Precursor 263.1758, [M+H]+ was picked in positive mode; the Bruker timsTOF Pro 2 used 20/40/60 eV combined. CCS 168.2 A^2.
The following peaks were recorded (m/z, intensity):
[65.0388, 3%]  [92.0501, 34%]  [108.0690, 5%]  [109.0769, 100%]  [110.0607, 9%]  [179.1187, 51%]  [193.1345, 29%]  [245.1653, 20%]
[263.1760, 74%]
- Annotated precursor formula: C15H23N2O2+
- Formula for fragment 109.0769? C6H9N2+
- The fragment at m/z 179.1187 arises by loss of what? C5H8O
- Provide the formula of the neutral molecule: C15H22N2O2
- Detected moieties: amide, benzene ring
- Best-matching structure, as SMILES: CCCCC(=O)Nc1cccc(NC(=O)C(C)C)c1
